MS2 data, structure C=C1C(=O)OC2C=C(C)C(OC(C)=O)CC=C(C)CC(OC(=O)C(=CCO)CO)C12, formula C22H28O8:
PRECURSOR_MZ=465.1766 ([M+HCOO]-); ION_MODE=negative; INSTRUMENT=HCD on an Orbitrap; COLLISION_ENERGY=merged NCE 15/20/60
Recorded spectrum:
intense (above 30% of base peak): 44.998 [CHO2-] 131.035 [C5H7O4-]. moderate (5-30%): 59.013 [C2H3O2-] 69.034 [C4H5O-] 83.013 [C4H3O2-] 113.024 [C5H5O3-] 389.159 [C21H25O7-] 401.159 [C22H25O7-].
